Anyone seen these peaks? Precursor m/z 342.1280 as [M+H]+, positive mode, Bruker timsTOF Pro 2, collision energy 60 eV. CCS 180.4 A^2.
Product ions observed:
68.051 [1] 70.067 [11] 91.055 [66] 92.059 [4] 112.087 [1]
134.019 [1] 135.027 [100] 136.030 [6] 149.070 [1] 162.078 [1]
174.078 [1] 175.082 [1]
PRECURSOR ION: C18H20N3O2S+
FORMULA: C18H19N3O2S
SMILES: C1CCN(C(=O)C2Cc3ccccc3S2)C1c1noc(C2CC2)n1
